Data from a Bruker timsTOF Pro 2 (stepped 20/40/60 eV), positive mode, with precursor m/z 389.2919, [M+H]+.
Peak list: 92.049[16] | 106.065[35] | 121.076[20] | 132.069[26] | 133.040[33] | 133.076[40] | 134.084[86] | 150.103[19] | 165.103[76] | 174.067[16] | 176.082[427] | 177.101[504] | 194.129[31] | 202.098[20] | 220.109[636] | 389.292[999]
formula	C22H36N4O2
rdbe	7
smiles	CC1CCC(C(C)C)C(CNC(=O)NCc2ccc(N3CCOCC3)nc2)C1
